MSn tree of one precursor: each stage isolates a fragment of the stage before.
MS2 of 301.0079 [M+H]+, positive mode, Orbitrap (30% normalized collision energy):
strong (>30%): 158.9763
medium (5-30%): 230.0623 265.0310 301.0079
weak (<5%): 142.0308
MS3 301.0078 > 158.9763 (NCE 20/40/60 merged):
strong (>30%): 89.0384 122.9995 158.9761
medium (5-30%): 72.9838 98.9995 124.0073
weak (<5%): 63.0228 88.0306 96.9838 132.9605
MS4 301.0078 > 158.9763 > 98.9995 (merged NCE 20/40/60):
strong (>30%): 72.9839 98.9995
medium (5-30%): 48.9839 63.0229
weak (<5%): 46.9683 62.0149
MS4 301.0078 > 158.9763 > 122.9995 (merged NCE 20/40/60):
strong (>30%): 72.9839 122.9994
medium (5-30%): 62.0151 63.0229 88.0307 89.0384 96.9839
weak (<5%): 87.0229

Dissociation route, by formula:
C11H11Cl2N4S+ -(C4H6N4S)-> C7H5Cl2+ -(C2HCl)-> C5H4Cl+
C11H11Cl2N4S+ -(C4H6N4S)-> C7H5Cl2+ -(ClH)-> C7H4Cl+
Anyone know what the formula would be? C11H10Cl2N4S. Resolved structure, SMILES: Nc1cc(N)nc(SCc2ccc(Cl)c(Cl)c2)n1.
